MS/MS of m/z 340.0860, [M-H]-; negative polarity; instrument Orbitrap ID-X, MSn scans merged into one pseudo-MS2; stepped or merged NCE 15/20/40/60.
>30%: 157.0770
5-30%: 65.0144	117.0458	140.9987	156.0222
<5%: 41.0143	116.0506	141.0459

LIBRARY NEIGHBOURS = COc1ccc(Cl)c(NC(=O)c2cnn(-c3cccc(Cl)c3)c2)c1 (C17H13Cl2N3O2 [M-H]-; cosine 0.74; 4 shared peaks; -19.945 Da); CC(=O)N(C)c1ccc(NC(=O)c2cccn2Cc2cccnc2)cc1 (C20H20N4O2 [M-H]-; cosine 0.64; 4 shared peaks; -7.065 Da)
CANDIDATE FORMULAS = C18H16ClN3O2 (+0.5 ppm), C11H16ClN9S (-1.5 ppm), C14H14F3N5S (+3.2 ppm); 38 CHNOPSFCl formulas within 5 ppm
FORMULA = C18H16ClN3O2
RDBE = 12
SMILES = COc1ccc(Cl)cc1NC(=O)Nc1cc(C)nc2ccccc12
